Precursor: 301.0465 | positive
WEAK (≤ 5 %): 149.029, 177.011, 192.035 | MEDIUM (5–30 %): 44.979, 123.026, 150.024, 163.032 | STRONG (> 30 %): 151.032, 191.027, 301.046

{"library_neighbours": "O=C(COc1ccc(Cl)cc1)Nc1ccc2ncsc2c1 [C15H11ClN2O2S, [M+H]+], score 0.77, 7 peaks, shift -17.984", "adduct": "[M+H]+", "candidate_formulas": "C15H12N2OS2 (+0.4 ppm), C7H14ClN4O5P (+0.6 ppm), C12H8ClF3N4 (+0.9 ppm), C13H13ClO6 (-2.8 ppm); 33 CHNOPSFCl formulas within 5 ppm", "formula": "C15H12N2OS2", "rdbe": "11", "smiles": "O=C(CSc1ccccc1)Nc1ccc2scnc2c1", "instrument": "Orbitrap ID-X", "collision_energy": "NCE 20/30/60 merged"}
